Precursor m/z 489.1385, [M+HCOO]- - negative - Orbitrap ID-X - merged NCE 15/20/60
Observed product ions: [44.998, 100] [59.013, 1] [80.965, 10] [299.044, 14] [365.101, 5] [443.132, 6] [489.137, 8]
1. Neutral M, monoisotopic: 444.1407
2. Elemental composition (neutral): C24H25FO5S
3. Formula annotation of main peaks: 443.132 C24H24FO5S-
4. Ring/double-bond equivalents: 12
5. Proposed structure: Cc1ccc(C2OC(CO)C(O)C(O)C2O)cc1Cc1ccc(-c2ccc(F)cc2)s1
6. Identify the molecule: Canagliflozin
